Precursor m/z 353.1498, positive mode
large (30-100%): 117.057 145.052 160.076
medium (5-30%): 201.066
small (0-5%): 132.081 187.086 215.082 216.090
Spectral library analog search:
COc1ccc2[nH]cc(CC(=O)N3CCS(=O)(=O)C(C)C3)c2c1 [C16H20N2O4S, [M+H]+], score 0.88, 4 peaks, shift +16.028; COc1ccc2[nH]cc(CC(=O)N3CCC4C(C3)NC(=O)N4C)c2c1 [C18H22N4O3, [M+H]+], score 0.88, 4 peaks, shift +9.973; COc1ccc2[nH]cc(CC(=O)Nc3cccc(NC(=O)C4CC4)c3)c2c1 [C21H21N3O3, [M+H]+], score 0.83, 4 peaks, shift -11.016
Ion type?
[M+H]+
Composition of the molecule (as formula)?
C20H20N2O4
Calculated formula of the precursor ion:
C20H21N2O4+
What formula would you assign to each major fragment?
216.090 C12H12N2O2+, 201.066 C11H9N2O2+, 160.076 C10H10NO+, 145.052 C9H7NO+, 117.057 C8H7N+
Identify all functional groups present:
carboxylic acid; amide; methoxy; benzene ring; indole
Which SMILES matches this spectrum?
O(C)c1ccc2c(ccn2CC(=O)NC(Cc2ccccc2)C(=O)O)c1
Instrument:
Orbitrap ID-X
Which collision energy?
NCE 60%
